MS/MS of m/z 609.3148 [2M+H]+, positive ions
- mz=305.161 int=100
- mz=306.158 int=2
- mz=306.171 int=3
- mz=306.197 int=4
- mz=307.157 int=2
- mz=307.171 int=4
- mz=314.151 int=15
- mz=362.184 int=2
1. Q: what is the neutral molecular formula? C15H20N4O3
2. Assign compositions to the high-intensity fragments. 305.161 C15H21N4O3+
3. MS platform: Bruker timsTOF Pro 2
4. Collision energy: 20 eV
5. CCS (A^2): 259.2
